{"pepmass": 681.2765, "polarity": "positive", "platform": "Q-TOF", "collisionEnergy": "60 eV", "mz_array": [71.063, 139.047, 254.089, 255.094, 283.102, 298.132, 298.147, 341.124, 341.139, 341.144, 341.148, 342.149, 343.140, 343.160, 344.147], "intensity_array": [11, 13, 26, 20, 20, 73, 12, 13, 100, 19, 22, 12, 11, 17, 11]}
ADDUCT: [2M+H]+
FORMULA: C18H17FN4O2
SMILES: N(C(=O)c1ccc(C)c(F)c1)c1ccc(-c2nnc(N(C)C)o2)cc1
